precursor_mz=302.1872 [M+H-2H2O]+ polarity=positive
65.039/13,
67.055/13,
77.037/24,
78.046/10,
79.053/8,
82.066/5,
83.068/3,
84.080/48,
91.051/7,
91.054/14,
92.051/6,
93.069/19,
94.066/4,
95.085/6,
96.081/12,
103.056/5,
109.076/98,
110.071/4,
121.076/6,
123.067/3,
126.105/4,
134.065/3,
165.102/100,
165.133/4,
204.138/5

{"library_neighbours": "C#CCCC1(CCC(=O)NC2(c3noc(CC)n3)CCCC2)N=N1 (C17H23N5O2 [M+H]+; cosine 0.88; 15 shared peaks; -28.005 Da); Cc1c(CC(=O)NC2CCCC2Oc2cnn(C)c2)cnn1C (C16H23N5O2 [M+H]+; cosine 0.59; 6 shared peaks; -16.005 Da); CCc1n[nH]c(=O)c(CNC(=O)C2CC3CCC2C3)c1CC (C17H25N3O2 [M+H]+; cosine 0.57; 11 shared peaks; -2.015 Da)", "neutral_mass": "337.2002", "formula": "C17H27N3O4", "fragments": "165.102 C9H13N2O+, 109.076 C6H9N2+, 84.080 C5H10N+, 77.037 C6H5+, 67.055 C5H7+", "smiles": "COC1CC(C(=O)N2CCCC2)N(C(=O)CC2CCCC(=O)N2)C1", "instrument": "Bruker timsTOF Pro 2", "collision_energy": "40 eV", "ccs": "171.7"}
